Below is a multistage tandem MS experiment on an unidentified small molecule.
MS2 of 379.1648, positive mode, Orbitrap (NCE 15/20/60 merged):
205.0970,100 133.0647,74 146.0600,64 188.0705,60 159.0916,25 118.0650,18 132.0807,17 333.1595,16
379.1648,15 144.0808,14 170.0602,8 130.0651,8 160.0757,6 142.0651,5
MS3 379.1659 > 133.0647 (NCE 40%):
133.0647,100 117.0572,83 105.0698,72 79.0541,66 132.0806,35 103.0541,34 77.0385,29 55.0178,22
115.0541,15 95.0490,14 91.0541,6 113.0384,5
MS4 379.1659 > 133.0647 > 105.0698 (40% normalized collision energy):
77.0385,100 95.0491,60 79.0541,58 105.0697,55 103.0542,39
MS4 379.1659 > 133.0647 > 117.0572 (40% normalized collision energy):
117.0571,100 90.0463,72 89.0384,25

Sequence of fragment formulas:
C22H23N2O4+ -(C13H14N2O3)-> C9H9O+ -(CO)-> C8H9+
Question: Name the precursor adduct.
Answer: [M+H]+
Question: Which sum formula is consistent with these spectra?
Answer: C22H22N2O4
Question: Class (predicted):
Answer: Carboxylic acids and derivatives
Question: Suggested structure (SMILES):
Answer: O=C(CCc1ccc2c(c1)CCO2)NC(Cc1c[nH]c2ccccc12)C(=O)O
